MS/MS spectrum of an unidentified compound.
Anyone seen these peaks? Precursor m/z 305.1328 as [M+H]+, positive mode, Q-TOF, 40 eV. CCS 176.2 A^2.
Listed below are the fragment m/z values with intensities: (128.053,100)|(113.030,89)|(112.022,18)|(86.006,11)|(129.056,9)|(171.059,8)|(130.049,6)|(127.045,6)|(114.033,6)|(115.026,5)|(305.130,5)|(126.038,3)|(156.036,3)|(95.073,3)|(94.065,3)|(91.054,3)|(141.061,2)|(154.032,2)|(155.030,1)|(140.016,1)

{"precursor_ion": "C16H21N2O2S+", "formula": "C16H20N2O2S", "rdbe": "8", "groups": "amide; alcohol; benzene ring; thiazole", "smiles": "CC(C)c1ncc(C(=O)NC(CO)Cc2ccccc2)s1"}
